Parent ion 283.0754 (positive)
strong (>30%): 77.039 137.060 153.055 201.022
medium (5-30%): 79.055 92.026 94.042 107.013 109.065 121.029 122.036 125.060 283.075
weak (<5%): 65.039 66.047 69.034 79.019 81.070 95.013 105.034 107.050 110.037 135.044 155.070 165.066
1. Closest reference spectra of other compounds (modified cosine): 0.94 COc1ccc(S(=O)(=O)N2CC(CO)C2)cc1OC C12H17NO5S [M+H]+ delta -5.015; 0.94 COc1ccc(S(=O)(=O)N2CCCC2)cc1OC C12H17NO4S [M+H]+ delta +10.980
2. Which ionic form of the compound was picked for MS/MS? [M+H]+
3. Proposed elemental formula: C12H14N2O4S
4. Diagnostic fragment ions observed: 77.039 = phenyl
5. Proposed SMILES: COc1ccc(S(=O)(=O)n2cnc(C)c2)cc1OC
6. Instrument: Bruker timsTOF Pro 2
7. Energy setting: 20/40/60 eV combined
8. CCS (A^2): 163.9
